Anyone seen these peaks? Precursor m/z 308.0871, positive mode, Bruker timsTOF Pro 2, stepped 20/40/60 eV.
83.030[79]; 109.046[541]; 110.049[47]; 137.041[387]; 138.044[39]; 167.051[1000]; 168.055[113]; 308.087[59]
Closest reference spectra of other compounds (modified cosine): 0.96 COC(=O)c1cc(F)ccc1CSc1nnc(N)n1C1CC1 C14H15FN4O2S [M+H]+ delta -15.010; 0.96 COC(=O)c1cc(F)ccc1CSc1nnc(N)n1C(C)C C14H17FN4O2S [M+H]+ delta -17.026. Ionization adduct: [M+H]+. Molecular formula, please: C14H14FN3O2S. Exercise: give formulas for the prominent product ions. 167.051 C9H8FO2+, 137.041 C8H6FO+, 109.046 C7H6F+. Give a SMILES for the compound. COC(=O)c1cc(F)ccc1CSc1nncn1C1CC1.
